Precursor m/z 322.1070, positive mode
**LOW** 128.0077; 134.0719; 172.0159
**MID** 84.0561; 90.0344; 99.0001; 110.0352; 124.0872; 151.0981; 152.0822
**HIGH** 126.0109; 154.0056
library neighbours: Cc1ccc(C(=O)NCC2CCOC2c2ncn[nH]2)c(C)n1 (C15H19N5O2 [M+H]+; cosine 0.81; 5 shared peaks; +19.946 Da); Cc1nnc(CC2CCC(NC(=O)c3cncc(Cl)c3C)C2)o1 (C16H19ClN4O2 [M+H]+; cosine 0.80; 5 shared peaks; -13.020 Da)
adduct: [M+H]+
candidate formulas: C11H16F5NO4 (-0.7 ppm), C14H16ClN5O2 (+1.5 ppm), C13H21Cl2N3O2 (-4.2 ppm), C11H19F4NO3S (-7.6 ppm); 63 CHNOPSFCl formulas within 10 ppm
formula: C14H16ClN5O2
precursor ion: C14H17ClN5O2+
fragments: 154.0056 C7H5ClNO+; 126.0109 C6H5ClN+; 124.0872 C6H10N3+
smiles: Cc1n[nH]c(C2OCCC2NC(=O)c2cncc(Cl)c2C)n1
instrument: Bruker timsTOF Pro 2
collision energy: 40 eV
ccs: 174.2
